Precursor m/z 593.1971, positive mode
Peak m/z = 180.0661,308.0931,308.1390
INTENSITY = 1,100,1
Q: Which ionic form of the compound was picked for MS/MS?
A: [2M+Na]+
Q: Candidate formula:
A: C13H19NO4S
Q: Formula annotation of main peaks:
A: 308.0931 C13H19NNaO4S+
Q: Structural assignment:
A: S1(=O)(=O)CCN(C(=O)c2oc(C)cc2C)CCC1C
Q: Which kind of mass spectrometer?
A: Bruker timsTOF Pro 2
Q: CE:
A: stepped 20/40/60 eV
Q: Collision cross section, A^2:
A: 229.3
